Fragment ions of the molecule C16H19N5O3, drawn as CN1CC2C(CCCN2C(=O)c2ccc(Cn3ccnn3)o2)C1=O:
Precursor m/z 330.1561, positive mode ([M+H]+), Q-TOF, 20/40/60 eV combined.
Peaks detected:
strong (>30%): 81.0338 216.1028 261.1240
medium (5-30%): 151.0873 188.0715 233.1294
weak (<5%): 160.0766 179.0824
